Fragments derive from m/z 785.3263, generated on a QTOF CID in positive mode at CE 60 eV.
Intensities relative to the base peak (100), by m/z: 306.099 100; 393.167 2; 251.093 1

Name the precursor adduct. [2M+H]+. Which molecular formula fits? C20H20N6O3. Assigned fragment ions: 306.099 C16H12N5O2+. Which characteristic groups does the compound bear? amide; benzene ring; pyridine; morpholine. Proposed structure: Cc1ccc(NC(=O)c2ccnc(-n3cncn3)c2)cc1C(=O)N1CCOCC1.
